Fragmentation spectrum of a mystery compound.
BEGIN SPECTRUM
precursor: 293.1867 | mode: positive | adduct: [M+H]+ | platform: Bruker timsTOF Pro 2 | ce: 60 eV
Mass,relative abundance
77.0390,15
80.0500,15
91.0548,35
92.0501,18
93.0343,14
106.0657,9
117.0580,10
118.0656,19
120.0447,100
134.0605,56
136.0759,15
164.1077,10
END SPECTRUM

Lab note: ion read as [M+H]+, so M = 293.1867 - 1.0073 = 292.1794 Da.
14 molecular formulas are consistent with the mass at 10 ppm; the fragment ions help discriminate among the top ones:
C16H24N2O3 +2.5 ppm, 100%
C14H21FN6 -6.0 ppm, 43%
C9H21FN8O2 +7.8 ppm, 11%
With C16H24N2O3, the peak at m/z 93.0343 becomes C6H5O+; with C14H21FN6 it stays unassigned.
Top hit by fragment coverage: C16H24N2O3 [+2.5 ppm, RDBE 6]
Breaking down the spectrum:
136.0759 C8H10NO+, loss of C8H15NO2
134.0605 C8H8NO+, loss of C8H17NO2
120.0447 C7H6NO+, loss of C9H19NO2
118.0656 C8H8N+, loss of C8H17NO3
92.0501 C6H6N+, loss of C10H19NO3
91.0548 C7H7+, loss of C9H18N2O3
77.0390 C6H5+, loss of C10H20N2O3; phenyl
Verdict: c1cccc(OCC)c1N1CCN(CCCC(=O)O)CC1 (formula C16H24N2O3).
